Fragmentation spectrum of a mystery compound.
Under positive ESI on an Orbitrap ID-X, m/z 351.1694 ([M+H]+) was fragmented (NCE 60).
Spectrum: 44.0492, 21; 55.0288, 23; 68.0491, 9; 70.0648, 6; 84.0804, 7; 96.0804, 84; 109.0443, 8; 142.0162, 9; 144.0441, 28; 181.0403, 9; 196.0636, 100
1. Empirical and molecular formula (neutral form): C16H23ClN6O
2. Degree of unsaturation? 8
3. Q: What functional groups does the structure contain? tertiary amine, aniline nitrogen, piperidine, pyrimidine, aryl chloride
4. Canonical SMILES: N1(Cc2nc(C(C)C)no2)CCC(N(C)c2ncc(Cl)cn2)CC1
